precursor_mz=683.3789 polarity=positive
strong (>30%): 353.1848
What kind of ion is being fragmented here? [2M+Na]+. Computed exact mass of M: 330.1943. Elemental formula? C19H26N2O3. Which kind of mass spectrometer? Bruker timsTOF Pro 2. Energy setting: 60 eV. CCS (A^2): 256.4.
